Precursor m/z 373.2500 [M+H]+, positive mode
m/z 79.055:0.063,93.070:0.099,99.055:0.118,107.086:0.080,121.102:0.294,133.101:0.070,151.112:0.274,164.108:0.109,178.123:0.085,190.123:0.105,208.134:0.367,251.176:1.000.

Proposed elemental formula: C22H32N2O3. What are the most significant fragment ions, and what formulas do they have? 251.176 C14H23N2O2+, 208.134 C12H18NO2+, 121.102 C9H13+. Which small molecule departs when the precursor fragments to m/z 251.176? C8H10O. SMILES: Cc1cc(C)cc(OCCNC(=O)N2CC3(CCOCC3)C3CCCC32)c1. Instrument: Bruker timsTOF Pro 2. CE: 40 eV. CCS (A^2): 200.5.
